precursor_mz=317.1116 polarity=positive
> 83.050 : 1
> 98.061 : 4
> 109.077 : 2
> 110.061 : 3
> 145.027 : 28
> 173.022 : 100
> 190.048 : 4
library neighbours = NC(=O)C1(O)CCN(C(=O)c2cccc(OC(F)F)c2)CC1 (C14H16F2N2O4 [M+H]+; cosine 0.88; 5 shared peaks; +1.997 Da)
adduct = [M+H]+
formula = C14H15F3N2O3
fragments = 190.048 C8H7F3NO+; 173.022 C8H4F3O+; 145.027 C7H4F3+; 98.061 C5H8NO+
groups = amide; alcohol; benzene ring; piperidine; aryl fluoride
smiles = NC(=O)C1(O)CCN(C(=O)c2ccc(F)c(C(F)F)c2)CC1
instrument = Bruker timsTOF Pro 2
collision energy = 40 eV
ccs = 168.7
